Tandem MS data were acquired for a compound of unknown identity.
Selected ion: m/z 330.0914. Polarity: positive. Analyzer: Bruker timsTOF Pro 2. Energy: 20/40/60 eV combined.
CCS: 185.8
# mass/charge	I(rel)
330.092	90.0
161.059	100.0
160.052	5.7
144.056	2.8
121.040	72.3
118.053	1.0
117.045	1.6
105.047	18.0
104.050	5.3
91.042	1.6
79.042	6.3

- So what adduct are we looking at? [M+H]+
- Enter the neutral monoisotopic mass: 329.0834
- Which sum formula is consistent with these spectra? C16H15N3O3S
- Give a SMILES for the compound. Cc1ccc(C)c(S(=O)(=O)Nc2cc(-c3cccnc3)on2)c1
